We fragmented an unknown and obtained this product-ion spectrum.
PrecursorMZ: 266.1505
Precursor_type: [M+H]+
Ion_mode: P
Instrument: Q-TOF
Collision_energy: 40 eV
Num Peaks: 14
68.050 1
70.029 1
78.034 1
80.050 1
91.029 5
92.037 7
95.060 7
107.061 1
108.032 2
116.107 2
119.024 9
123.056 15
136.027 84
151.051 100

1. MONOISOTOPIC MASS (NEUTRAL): 265.1426
2. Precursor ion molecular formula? C13H20N3O3+
3. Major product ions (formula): 151.051 C7H7N2O2+, 136.027 C6H4N2O2+, 123.056 C6H7N2O+
4. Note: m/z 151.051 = C7H7N2O2+
5. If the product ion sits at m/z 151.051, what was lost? C6H13NO
6. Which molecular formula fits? C13H19N3O3
7. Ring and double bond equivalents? 6
8. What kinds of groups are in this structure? methoxy; urea; pyridine; morpholine
9. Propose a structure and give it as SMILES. CCC1CN(C(=O)Nc2cccnc2OC)CCO1
